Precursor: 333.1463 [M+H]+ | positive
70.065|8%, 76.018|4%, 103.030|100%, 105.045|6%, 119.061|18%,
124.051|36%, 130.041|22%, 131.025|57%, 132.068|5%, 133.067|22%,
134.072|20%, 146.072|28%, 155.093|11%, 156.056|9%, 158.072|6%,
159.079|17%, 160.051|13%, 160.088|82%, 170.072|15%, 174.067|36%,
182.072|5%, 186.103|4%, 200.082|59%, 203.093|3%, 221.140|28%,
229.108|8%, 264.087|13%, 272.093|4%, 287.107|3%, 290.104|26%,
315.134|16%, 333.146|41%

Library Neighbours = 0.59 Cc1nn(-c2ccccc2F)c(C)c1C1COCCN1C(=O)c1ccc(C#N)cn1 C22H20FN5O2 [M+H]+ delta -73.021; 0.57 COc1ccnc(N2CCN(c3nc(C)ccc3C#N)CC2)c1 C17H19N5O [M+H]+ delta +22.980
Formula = C18H16N6O
Smiles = N#Cc1ccc(C(=O)N2CCN(c3nc4ccccc4[nH]3)CC2)nc1
Name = 6-[4-(1H-1,3-benzodiazol-2-yl)piperazine-1-carbonyl]pyridine-3-carbonitrile
Instrument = Bruker timsTOF Pro 2
Collision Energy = 40 eV
Ccs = 181.9
